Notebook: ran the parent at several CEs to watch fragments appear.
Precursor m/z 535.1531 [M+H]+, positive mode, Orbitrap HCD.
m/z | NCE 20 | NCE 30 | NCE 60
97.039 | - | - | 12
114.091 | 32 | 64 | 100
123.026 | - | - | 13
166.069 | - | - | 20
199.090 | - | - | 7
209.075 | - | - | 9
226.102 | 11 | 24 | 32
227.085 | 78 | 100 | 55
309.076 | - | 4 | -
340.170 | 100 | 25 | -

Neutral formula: C20H30N4O9S2
Best-matching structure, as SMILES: C(=O)(CCCCC1SCC2NC(=O)NC21)NCCCCCC(=O)ON1C(=O)CC(S(=O)(=O)O)C1=O
What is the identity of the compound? Sulfo-nhs-LC-biotin
